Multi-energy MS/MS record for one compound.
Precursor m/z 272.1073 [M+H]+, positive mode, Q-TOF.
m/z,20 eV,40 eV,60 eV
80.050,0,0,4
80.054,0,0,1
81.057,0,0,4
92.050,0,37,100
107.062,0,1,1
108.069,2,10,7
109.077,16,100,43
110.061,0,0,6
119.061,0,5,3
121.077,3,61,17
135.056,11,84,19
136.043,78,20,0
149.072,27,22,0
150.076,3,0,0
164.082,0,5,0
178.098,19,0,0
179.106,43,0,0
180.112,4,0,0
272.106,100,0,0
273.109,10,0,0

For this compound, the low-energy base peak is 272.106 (C11H18N3O3S+) and the high-energy base peak is 92.050 (C6H6N+).
1. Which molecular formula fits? C11H17N3O3S
2. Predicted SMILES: CCS(=O)(=O)N(C)CC(=O)Nc1ccc(C)cn1
